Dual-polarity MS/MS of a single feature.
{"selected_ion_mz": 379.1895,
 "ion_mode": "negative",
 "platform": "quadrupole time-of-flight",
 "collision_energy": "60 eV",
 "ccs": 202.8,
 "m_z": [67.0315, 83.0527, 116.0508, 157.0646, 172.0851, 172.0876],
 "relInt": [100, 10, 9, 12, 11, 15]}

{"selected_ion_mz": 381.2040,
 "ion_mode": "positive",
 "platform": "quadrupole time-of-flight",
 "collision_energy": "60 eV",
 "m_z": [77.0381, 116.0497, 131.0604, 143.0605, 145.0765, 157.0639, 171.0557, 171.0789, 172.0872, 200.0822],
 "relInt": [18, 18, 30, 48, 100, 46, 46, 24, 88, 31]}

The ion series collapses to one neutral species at 380.1968 from 379.1895 as [M-H]-, 380.1967 from 381.2040 as [M+H]+.
Determine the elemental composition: C20H24N6O2
Write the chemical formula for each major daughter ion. from the [M+H]+ precursor, 200.0822 C11H10N3O+; 172.0872 C10H10N3+; 171.0557 C10H7N2O+; 145.0765 C9H9N2+; 143.0605 C9H7N2+
Report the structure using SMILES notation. CN(C)c1ncnc2cc(C(=O)NC3CC(Cn4cccn4)CC3O)ccc12
Putative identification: rac-4-(dimethylamino)-N-[(1R,2R)-2-hydroxy-4-[(1H-pyrazol-1-yl)methyl]cyclopentyl]quinazoline-7-carboxamide
